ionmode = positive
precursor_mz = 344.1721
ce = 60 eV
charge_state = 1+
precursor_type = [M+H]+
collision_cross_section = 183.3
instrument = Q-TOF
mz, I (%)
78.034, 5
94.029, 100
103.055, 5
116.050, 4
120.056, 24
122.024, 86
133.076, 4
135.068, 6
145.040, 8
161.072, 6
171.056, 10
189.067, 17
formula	C17H21N5O3
smiles	C1C(OC)CN(C(=O)c2ccnc(OC3CCC3)c2)C1c1ncn[nH]1
